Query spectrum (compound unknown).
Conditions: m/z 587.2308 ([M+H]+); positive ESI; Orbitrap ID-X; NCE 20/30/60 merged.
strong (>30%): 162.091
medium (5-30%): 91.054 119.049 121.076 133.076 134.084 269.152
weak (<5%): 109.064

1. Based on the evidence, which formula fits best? C32H34N4O5S
2. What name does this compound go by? Orexin 2 Receptor Agonist
3. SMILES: COc1ccc(-c2cccc(C(=O)N(C)C)c2)cc1S(=O)(=O)Nc1cccc(NCCNC(=O)c2cccc(C)c2)c1
